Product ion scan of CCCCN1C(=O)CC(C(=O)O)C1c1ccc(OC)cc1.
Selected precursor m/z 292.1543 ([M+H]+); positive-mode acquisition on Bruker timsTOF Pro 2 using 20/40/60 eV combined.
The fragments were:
- strong (> 30 %): 292.1551 [C16H22NO4+] / 274.1446 [C16H20NO3+] / 248.1652 [C15H22NO2+] / 147.0809 [C10H11O+]
- medium (5–30 %): 246.1497 [C15H20NO2+] / 173.0602 [C11H9O2+] / 149.0968 [C10H13O+] / 145.0652 [C10H9O+] / 132.0571 [C9H8O+] / 131.0493 [C9H7O+] / 115.0543 [C9H7+] / 91.0544 [C7H7+]
